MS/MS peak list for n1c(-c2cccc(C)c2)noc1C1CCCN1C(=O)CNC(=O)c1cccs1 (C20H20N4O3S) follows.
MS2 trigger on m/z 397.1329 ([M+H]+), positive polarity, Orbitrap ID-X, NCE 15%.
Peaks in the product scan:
m/z	Abund	ion
397.132	0.043	C20H21N4O3S+
230.129	0.697	C13H16N3O+
168.011	0.124	C7H6NO2S+
140.016	0.023	C6H6NOS+
70.065	1.000	C4H8N+
